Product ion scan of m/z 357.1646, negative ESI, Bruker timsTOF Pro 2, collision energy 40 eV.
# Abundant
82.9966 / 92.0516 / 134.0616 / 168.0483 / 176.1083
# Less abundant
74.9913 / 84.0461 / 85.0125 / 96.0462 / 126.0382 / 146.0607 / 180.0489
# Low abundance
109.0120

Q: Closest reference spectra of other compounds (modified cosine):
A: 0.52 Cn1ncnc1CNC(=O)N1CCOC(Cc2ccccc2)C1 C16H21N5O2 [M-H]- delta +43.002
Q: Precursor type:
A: [M-H]-
Q: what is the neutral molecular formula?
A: C20H26N2O2S
Q: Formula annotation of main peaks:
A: 176.1083 C11H14NO-; 134.0616 C8H8NO-; 82.9966 C4H3S-
Q: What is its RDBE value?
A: 9
Q: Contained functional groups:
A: amide, benzene ring, thiophene
Q: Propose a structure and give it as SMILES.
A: CC(NC(=O)CCNC(=O)c1ccc(C(C)(C)C)cc1)c1cccs1
